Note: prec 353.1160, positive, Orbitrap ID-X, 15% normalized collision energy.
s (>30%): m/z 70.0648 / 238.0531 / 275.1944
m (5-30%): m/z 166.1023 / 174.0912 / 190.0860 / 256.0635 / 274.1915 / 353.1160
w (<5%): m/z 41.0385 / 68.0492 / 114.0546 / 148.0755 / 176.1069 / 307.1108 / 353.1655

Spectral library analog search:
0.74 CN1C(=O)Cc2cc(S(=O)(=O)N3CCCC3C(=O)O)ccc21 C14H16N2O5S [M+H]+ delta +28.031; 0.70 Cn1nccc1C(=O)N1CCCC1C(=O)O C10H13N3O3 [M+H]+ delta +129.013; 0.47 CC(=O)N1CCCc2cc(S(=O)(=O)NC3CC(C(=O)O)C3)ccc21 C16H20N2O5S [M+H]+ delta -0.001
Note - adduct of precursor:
[M+H]+
Give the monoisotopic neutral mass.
352.1093
Molecular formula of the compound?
C16H20N2O5S
In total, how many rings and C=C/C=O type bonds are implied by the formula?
8
Structure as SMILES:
C=CCN(CC(=O)O)S(=O)(=O)c1ccc2c(c1)CCCN2C(C)=O
